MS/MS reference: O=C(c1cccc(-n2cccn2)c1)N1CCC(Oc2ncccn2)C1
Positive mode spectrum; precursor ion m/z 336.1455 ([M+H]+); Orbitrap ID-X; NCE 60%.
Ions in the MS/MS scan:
M/Z | relative abundance (%) | label
96.0440 | 2 | C5H6NO+
97.0393 | 15 | C4H5N2O+
116.0491 | 9 | C8H6N+
134.0598 | 6 | C8H8NO+
142.0523 | 3 | C9H6N2+
143.0601 | 100 | C9H7N2+
161.0708 | 7 | 
171.0552 | 95 | C10H7N2O+
